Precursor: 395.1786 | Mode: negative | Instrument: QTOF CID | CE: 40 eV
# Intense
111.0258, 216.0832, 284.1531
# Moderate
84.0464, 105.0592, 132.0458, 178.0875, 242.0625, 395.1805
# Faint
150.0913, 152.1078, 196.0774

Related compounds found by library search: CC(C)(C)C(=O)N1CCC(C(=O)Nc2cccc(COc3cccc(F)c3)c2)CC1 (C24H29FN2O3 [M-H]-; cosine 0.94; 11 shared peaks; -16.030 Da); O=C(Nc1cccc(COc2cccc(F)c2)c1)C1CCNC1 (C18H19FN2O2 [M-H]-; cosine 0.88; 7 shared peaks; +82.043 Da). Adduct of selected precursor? [M-H]-. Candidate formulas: C14H28N4O9 (+0.6 ppm), C20H32ClF3S (-1.7 ppm), C13H26F2N8O2S (-2.2 ppm), C23H25FN2O3 (+2.4 ppm), C18H31F3N2S2 (-5.6 ppm); 90 CHNOPSFCl formulas within 10 ppm. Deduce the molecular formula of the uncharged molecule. C23H25FN2O3. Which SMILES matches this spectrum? O=C(Nc1cccc(COc2cccc(F)c2)c1)C1CCN(C(=O)C2CC2)CC1. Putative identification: 1-cyclopropanecarbonyl-N-{3-[(3-fluorophenoxy)methyl]phenyl}piperidine-4-carboxamide.
